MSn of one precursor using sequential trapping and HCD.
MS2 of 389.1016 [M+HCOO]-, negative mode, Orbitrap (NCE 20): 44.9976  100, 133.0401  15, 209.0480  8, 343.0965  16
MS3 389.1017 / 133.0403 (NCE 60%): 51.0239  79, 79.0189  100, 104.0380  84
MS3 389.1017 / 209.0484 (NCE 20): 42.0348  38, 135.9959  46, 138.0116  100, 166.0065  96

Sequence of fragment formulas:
C18H18ClN4O4-, minus C11H13ClN2O3 gives C7H5N2O-
C18H18ClN4O4-, minus C8H8N2O3 gives C10H10ClN2O-
FORMULA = C17H17ClN4O2
SMILES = Clc1ccc(CNC(=O)NCCn2cc(-c3ccoc3)cn2)cc1
